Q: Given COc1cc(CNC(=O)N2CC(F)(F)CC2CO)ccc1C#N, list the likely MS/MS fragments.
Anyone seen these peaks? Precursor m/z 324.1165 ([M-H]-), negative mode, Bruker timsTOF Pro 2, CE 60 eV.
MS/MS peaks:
143.0250=7
132.0453=16
117.0225=100
98.0417=3
89.0273=10
88.0189=2
66.0358=8
